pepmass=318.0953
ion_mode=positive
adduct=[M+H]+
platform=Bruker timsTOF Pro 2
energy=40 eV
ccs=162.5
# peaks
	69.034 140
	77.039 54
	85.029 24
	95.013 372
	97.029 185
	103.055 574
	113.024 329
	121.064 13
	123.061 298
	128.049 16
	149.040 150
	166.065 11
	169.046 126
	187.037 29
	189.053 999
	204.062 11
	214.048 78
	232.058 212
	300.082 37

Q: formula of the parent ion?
C14H15F3NO4+
Neutral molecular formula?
C14H14F3NO4
Annotated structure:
O=C(NCCc1ccccc1OC(F)(F)F)C1(C(=O)O)CC1
